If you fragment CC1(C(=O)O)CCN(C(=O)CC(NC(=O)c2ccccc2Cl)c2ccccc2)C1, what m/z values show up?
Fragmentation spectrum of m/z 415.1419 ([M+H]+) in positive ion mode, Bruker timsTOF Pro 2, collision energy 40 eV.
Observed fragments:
STRONG (> 30 %): m/z 84.081 [C5H10N+] 128.071 [C6H10NO2+] 131.049 [C9H7O+] 138.995 [C7H4ClO+]
MEDIUM (5–30 %): m/z 103.054 [C8H7+] 112.076 [C6H10NO+] 130.087 [C6H12NO2+] 156.066 [C7H10NO3+] 244.052 [C14H11ClNO+]
WEAK (≤ 5 %): m/z 85.065 [C5H9O+] 110.060 [C6H8NO+] 156.021 [C7H7ClNO+] 218.118 [C13H16NO2+] 260.129 [C15H18NO3+]
